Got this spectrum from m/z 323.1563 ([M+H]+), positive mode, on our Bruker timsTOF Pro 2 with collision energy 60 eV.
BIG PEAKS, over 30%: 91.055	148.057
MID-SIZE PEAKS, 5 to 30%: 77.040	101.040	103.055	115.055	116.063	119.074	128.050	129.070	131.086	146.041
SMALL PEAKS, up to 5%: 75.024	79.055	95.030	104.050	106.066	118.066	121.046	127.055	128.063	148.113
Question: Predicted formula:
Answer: C20H19FN2O
Question: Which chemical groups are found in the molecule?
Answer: amide; benzene ring; indole; aryl fluoride
Question: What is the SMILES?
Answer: c12cc(F)ccc1[nH]cc2CC(=O)NCC1(c2ccccc2)CC1
